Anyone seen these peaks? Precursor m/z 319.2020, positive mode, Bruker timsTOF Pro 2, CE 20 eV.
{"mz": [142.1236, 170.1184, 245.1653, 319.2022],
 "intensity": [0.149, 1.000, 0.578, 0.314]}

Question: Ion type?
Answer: [M+H]+
Question: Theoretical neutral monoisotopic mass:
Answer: 318.1943
Question: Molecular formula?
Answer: C18H26N2O3
Question: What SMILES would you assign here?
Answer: CCOC(=O)C1(C)CCCN1CC(=O)Nc1cc(C)cc(C)c1
Question: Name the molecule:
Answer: ethyl 1-{[(3,5-dimethylphenyl)carbamoyl]methyl}-2-methylpyrrolidine-2-carboxylate
